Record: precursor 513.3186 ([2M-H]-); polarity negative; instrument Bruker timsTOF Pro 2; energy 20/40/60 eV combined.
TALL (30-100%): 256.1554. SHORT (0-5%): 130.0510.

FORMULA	C13H23NO4
FRAGMENTS	256.1554 C13H22NO4-
GROUPS	carboxylic acid, amide, morpholine
SMILES	CCCC(CCC)C(=O)N1CCOC(C(=O)O)C1
NAME	4-(2-propylpentanoyl)morpholine-2-carboxylic acid
